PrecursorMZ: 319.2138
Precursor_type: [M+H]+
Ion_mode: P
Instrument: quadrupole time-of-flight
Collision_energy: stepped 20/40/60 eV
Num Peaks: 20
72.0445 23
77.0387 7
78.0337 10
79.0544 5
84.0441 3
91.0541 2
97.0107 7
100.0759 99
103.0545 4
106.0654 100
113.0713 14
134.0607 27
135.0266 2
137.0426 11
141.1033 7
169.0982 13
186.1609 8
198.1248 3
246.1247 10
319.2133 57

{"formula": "C17H26N4O2", "smiles": "CCN(CC)C(=O)N1CCN(C(=O)C(C)c2cccnc2)CC1"}
